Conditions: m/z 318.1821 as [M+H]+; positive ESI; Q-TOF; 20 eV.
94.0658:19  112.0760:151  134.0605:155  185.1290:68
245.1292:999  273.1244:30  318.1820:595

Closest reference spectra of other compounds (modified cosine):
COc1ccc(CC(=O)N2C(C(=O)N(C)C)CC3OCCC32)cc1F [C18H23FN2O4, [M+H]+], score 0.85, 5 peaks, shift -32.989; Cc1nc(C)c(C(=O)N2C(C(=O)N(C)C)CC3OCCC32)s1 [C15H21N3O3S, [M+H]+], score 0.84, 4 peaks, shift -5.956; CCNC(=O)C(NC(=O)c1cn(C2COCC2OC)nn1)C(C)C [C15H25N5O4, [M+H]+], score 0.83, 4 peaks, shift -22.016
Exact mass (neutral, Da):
317.1739
Formulas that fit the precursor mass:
C15H28NO4P (-2.4 ppm), C17H23N3O3 (+2.8 ppm), C10H20FN9O2 (+7.6 ppm), C17H26ClF2N (+8.3 ppm); 23 CHNOPSFCl formulas within 10 ppm
Neutral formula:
C17H23N3O3
Major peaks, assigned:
245.1292 C14H17N2O2+; 134.0605 C8H8NO+; 112.0760 C6H10NO+
Report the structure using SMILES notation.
CN(C)C(=O)C1CC2OCCC2N1C(=O)CCc1cccnc1
Give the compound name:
(3aS,6aS)-N,N-dimethyl-4-[3-(pyridin-3-yl)propanoyl]-hexahydro-2H-furo[3,2-b]pyrrole-5-carboxamide
